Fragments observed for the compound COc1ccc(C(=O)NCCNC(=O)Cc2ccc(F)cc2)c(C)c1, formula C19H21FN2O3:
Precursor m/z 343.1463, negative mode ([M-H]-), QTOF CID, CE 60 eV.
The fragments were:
106.0438:100 109.0452:18[C7H6F-] 121.0665:35 132.0427:4[C8H6NO-] 134.0356:6[C8H6O2-] 134.0684:5 135.0268:6 148.0408:14[C8H6NO2-] 162.0552:5[C9H8NO2-] 176.0722:2
Ion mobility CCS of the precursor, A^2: 183.9
